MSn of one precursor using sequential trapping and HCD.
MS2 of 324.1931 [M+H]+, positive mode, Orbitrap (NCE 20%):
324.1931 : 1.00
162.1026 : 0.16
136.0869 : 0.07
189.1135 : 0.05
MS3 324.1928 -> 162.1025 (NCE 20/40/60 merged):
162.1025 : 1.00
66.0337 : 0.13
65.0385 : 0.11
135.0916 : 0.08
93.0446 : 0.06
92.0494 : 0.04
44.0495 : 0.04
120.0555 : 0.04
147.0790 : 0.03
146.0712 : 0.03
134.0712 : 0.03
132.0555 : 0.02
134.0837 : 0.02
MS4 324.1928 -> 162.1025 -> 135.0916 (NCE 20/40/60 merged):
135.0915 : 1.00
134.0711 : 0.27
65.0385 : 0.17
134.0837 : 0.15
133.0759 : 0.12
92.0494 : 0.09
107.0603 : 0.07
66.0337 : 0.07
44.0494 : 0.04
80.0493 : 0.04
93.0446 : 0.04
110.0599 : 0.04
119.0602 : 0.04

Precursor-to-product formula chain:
C17H22N7+ -(C8H10N4)-> C9H12N3+ -(CHN)-> C8H11N2+
Suggest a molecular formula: C17H21N7
Annotation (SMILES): Cc1cncnc1N1CCN(c2cc(C)nc3cc(C)nn23)CC1
